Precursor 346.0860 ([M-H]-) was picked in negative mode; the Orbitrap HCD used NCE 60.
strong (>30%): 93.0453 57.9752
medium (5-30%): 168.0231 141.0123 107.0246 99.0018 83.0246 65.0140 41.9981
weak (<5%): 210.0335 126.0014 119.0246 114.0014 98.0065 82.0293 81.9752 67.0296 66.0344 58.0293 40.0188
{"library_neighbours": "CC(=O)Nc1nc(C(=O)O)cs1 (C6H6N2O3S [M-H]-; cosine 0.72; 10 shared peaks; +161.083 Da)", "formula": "C16H17N3O4S", "fragments": "168.0231 C6H6N3OS-, 141.0123 C5H5N2OS-, 114.0014 C4H4NOS-, 99.0018 C3H3N2S-, 41.9981 CNO-", "groups": "amide, methoxy, benzene ring, thiazole", "smiles": "COc1ccc2c(c1)OCCN(C(=O)c1csc(NC(C)=O)n1)C2", "name": "N-[4-(8-methoxy-2,3,4,5-tetrahydro-1,4-benzoxazepine-4-carbonyl)-1,3-thiazol-2-yl]acetamide"}
